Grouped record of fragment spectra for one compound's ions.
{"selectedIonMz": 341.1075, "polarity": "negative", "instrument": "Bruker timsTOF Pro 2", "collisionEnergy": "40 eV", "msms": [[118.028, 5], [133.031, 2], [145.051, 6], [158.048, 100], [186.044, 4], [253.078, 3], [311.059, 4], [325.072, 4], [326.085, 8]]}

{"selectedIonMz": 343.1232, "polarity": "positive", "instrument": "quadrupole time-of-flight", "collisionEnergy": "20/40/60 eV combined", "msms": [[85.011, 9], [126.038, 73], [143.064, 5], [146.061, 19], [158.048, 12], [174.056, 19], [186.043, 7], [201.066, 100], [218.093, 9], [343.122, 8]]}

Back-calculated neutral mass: 342.1148 from 341.1075 as [M-H]-, 342.1159 from 343.1232 as [M+H]+.
Question: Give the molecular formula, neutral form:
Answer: C17H18N4O2S
Question: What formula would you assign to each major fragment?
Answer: from the [M+H]+ precursor, 218.093 C11H12N3O2+; 201.066 C11H9N2O2+; 186.043 C10H6N2O2+; 158.048 C9H6N2O+; 126.038 C6H8NS+
Question: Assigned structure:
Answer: COc1ccc(-c2n[nH]cc2C(=O)NC(C)c2csc(C)n2)cc1
Question: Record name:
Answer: 3-(4-methoxyphenyl)-N-[1-(2-methyl-1,3-thiazol-4-yl)ethyl]-1H-pyrazole-4-carboxamide
